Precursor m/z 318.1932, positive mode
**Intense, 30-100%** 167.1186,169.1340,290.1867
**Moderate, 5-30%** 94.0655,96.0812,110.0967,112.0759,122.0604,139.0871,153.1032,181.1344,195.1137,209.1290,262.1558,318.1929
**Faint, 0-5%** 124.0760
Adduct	[M+H]+
Formula	C16H23N5O2
Fragments	181.1344 C10H17N2O+; 169.1340 C9H17N2O+; 167.1186 C9H15N2O+
Smiles	CN1CCC2(CCN(C(=O)Cn3cc(C4CC4)nn3)CC2)C1=O
Instrument	Bruker timsTOF Pro 2
Collision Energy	stepped 20/40/60 eV
Ccs	176.4
